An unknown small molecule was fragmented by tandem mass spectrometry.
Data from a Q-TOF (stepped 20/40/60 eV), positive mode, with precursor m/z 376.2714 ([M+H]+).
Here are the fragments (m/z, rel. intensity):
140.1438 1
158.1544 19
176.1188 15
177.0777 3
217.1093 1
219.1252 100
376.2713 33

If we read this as [M+H]+, the neutral should be 376.2714 - 1.0073 = 375.2641 Da.
Even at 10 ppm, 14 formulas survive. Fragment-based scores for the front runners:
C20H33N5O2 +1.9 ppm, 100%
C15H34ClN9 +4.1 ppm, 89%
C18H32F3N5 +8.4 ppm, 89%
Record: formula C20H33N5O2; mass accuracy +1.9 ppm; RDBE 7; chosen by fragment support.
Product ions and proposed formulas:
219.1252 C11H15N4O+, loss of C9H19NO
177.0777 C8H9N4O+, loss of C12H25NO
176.1188 C10H14N3+, loss of C10H20N2O2
158.1544 C9H20NO+, loss of C11H14N4O
The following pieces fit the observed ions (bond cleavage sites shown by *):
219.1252 *C(=O)NCc1cc(C)nc(N2CCCC2)n1
176.1188 *Cc1cc(C)nc(N2CCCC2)n1
158.1544 *N1CCCC(CO)(C(C)C)C1
All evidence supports C20H33N5O2 with the connectivity Cc1cc(CNC(=O)N2CCCC(CO)(C(C)C)C2)nc(N2CCCC2)n1.
